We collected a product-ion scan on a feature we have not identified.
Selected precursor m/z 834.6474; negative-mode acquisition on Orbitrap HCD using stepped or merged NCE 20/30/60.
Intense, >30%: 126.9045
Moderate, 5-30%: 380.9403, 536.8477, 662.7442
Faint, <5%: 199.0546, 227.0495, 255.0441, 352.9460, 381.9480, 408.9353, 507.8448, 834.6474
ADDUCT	[M-H]-
FORMULA	C20H8I4O5
SMILES	O=C1OC2(c3ccccc31)c1cc(I)c(O)c(I)c1Oc1c2cc(I)c(O)c1I
NAME	Erythrosin B
